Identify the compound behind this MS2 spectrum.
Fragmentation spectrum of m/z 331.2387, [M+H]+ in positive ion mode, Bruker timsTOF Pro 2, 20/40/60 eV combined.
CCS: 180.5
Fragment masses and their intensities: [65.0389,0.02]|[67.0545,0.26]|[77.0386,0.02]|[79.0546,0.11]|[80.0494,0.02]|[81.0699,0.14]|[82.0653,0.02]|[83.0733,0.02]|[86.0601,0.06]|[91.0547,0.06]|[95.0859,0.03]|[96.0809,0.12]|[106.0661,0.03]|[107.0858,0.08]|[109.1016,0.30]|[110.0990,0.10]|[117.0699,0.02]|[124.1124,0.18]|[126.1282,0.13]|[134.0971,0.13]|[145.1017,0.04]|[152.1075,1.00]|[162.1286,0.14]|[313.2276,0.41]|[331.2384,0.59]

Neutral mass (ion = [M+H]+): 331.2387 - 1.0073 = 330.2314 Da.
Filtering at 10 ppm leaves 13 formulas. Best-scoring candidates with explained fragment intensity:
C13H30N8S 0.0 ppm, 53%
C17H31FN2O3 -1.4 ppm, 85%
C20H30N2O2 +2.1 ppm, 97%
C13H27FN8O +6.8 ppm, 95%
C17H34N2O2S -8.1 ppm, 72%
Candidate C20H30N2O2 preferred (+2.1 ppm, RDBE 7); candidates such as C13H27FN8O achieve the same coverage only with more heteroatom kinds.
Fragment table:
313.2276 C20H29N2O+, loss of water (H2O)
152.1075 C9H14NO+, loss of C11H17NO
124.1124 C8H14N+, loss of C12H17NO2
109.1016 C8H13+, loss of C12H18N2O2
67.0545 C5H7+, loss of C15H24N2O2
Give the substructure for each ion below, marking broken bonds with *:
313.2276 *C(C)CC(CNC(=O)N1CCCC1C1CCC1)c1ccccc1
152.1075 *C(=O)N1CCCC1C1CCC1
124.1124 *N1CCCC1C1CCC1
109.1016 *CCCC(*)C1CCC1
Output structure CC(O)CC(CNC(=O)N1CCCC1C1CCC1)c1ccccc1, formula C20H30N2O2.
